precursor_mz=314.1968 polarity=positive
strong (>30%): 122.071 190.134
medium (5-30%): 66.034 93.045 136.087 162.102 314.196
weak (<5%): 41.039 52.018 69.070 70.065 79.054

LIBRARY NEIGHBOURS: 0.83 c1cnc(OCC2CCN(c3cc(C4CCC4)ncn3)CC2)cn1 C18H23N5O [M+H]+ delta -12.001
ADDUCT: [M+H]+
NEUTRAL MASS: 313.1903
FORMULA: C17H23N5O
GROUPS: piperidine, pyrimidine
SMILES: Cc1cc(N2CCC(COc3ncnc(C)c3C)CC2)ncn1
INSTRUMENT: Orbitrap ID-X, MSn scans merged into one pseudo-MS2
COLLISION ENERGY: stepped or merged NCE 20/30/40/60
